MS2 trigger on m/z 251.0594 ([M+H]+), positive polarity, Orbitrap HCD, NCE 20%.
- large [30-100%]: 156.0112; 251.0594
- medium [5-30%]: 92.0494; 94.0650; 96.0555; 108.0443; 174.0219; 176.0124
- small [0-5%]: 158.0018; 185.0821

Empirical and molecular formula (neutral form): C10H10N4O2S
Structural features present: aniline nitrogen; sulfonamide; benzene ring; pyrimidine
Inferred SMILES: Nc1ccc(S(=O)(=O)Nc2ncccn2)cc1
Compound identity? sulfadiazine
